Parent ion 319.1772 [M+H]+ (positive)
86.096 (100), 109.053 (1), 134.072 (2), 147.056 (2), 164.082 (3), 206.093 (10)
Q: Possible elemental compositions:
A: C16H22N4O3 (+2.3 ppm), C16H22F4N2 (-6.2 ppm), C14H21F3N4O (+10.0 ppm); 24 CHNOPSFCl formulas within 10 ppm
Q: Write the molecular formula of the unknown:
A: C16H22N4O3
Q: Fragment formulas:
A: 206.093 C10H12N3O2+; 86.096 C5H12N+
Q: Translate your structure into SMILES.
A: Cc1nc(COc2ccc(NC(=O)CN(C)C(C)C)cc2)no1
Q: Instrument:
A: Bruker timsTOF Pro 2
Q: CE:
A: 40 eV
Q: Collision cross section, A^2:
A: 182.9
